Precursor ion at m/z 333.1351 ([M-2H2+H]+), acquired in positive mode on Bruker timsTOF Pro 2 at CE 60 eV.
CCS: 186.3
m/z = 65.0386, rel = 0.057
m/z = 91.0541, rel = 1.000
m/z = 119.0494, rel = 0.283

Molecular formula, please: C19H20N4O2
Any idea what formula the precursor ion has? C19H17N4O2+
Product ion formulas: 119.0494 C8H7O+, 91.0541 C7H7+
Fingerprint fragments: 91.0541 = benzyl/tropylium
Elucidated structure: CC(Cn1ncc2ccccc2c1=O)NC(=O)c1cccc(CN)c1
